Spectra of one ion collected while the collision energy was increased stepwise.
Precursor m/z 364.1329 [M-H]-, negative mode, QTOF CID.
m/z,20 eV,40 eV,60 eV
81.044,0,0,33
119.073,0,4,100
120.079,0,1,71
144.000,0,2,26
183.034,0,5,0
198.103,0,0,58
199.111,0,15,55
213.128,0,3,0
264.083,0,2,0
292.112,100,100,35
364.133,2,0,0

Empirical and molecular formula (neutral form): C17H23N3O4S
Translate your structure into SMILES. O=S(=O)(c1cn(CC)c(C)n1)N(CCC(=O)O)c1cc(C)cc(C)c1
